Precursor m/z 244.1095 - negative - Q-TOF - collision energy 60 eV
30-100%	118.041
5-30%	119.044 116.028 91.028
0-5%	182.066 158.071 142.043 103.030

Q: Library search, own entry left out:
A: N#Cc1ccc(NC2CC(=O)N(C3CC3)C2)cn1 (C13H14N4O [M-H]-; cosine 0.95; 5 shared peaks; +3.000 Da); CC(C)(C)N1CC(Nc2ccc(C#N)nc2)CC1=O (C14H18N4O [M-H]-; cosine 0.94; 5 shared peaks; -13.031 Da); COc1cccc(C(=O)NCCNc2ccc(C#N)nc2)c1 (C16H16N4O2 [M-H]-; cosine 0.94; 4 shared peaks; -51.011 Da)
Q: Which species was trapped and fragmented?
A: [M-H]-
Q: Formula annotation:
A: C13H15N3O2
Q: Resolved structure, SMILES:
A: C1C(C)CC(C(=O)O)CN1c1cnccc1C#N
